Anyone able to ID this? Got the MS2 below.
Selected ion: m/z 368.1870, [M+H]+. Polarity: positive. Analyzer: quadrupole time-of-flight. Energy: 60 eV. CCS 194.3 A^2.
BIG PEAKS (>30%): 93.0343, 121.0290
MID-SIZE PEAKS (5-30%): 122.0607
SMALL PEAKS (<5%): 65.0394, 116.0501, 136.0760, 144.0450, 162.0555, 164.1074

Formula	C22H25NO4
Smiles	CC1CCN(C(=O)c2ccc(OC3CCOCC3)cc2)c2c(O)cccc21
Name	4-methyl-1-[4-(oxan-4-yloxy)benzoyl]-1,2,3,4-tetrahydroquinolin-8-ol
